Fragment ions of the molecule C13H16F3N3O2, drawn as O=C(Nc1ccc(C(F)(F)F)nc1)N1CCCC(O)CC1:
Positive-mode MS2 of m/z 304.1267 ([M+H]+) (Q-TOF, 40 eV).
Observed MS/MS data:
S [above 30% of base peak]: [169.022 189.028 [C7H4F3N2O+]]
M [5-30%]: [98.098 [C6H12N+]]
W [below 5%]: [88.040 141.028]
Ion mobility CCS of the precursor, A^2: 167.9
